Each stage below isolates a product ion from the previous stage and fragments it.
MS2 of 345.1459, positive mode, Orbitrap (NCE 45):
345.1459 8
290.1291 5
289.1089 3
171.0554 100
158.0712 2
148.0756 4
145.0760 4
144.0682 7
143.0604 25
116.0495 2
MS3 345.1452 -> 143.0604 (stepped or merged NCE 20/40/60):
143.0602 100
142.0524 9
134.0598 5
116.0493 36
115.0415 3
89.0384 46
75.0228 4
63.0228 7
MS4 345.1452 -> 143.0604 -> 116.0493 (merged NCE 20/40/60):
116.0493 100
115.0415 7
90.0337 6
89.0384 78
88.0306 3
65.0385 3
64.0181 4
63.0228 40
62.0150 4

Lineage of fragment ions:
C19H17N6O+ -(C10H10N4O)-> C9H7N2+ -(CHN)-> C8H6N+
What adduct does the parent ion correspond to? [M+H]+
Neutral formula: C19H16N6O
Molecular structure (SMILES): Cc1nc(-c2cccc(NC(=O)c3ccc(-n4ccnc4)cc3)c2)n[nH]1
